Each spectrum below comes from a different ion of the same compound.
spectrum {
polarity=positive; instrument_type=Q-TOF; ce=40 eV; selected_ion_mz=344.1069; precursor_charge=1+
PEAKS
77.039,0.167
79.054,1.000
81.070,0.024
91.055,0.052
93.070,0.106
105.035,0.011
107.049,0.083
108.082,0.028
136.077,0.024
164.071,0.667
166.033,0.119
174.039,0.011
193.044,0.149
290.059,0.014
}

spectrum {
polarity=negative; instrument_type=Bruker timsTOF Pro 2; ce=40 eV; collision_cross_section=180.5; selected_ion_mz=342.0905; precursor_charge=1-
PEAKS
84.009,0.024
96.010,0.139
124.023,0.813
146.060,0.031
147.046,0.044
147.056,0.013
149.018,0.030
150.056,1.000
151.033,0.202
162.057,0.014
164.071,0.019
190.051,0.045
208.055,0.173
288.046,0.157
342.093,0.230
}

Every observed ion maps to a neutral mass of 343.0996 from 344.1069 as [M+H]+, 343.0978 from 342.0905 as [M-H]-.
- Write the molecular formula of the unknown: C17H17N3O3S
- Which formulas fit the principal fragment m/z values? from the [M-H]- precursor, 288.046 C13H10N3O3S-, 208.055 C9H10N3OS-, 151.033 C7H7N2S-, 150.056 C8H8NO2-, 124.023 C6H6NS-
- Please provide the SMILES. Cc1sc(NC(=O)CN2C(=O)C3CC=CCC3C2=O)c(C#N)c1C
